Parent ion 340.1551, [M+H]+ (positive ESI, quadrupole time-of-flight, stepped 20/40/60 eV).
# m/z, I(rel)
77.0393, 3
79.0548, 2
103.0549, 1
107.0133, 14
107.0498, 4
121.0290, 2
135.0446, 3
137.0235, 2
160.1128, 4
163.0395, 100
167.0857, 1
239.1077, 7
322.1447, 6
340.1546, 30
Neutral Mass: 339.1471
Precursor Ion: C20H22NO4+
Fragments: 322.1447 C20H20NO3+; 163.0395 C9H7O3+; 160.1128 C11H14N+; 107.0498 C7H7O+; 107.0133 C6H3O2+
Neutral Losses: H2O (water) to 322.1447
Diagnostic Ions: 77.0393 = phenyl
Formula: C20H21NO4
Rdbe: 11
Groups: amide, benzene ring, morpholine
Smiles: CC1CN(C(=O)c2cccc3c2OCCO3)CC(c2ccccc2)O1
Name: 4-(2,3-dihydro-1,4-benzodioxine-5-carbonyl)-2-methyl-6-phenylmorpholine
